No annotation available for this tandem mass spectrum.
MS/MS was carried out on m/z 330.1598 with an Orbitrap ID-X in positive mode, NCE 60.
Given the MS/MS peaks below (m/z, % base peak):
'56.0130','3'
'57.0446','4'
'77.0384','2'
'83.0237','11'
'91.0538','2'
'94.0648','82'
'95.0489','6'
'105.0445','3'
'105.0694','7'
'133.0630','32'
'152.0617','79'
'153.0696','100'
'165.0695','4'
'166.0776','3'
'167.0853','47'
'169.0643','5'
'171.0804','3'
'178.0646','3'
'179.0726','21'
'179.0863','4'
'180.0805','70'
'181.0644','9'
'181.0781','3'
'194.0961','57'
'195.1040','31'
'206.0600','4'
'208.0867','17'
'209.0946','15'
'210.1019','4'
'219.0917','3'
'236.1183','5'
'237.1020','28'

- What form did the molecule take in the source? [M+H]+
- Formula: C21H19N3O
- Please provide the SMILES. CC(=NNC(=O)Nc1ccccc1)c1ccc(-c2ccccc2)cc1
